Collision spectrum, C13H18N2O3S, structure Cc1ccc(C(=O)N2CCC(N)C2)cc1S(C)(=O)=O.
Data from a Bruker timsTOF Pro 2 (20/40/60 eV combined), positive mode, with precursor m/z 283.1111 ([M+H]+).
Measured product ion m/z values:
over 30%: 197.0283 [C9H9O3S+]; 283.1129 [C13H19N2O3S+]
5 to 30%: 119.0475 [C8H7O+]; 121.0665 [C8H9O+]; 137.0071 [C7H5OS+]; 169.0318 [C8H9O2S+]; 255.0804 [C11H15N2O3S+]; 266.0851 [C13H16NO3S+]
CCS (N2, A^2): 162.8
